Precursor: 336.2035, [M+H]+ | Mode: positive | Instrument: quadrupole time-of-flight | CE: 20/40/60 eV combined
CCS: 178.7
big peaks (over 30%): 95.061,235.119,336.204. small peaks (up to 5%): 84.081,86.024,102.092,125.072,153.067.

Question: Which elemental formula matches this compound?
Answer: C16H25N5O3
Question: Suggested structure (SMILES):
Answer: CC1CC(O)CN1C(=O)NC1CCCN(Cc2nccn2C)C1=O
Question: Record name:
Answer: 4-hydroxy-2-methyl-N-{1-[(1-methyl-1H-imidazol-2-yl)methyl]-2-oxopiperidin-3-yl}pyrrolidine-1-carboxamide
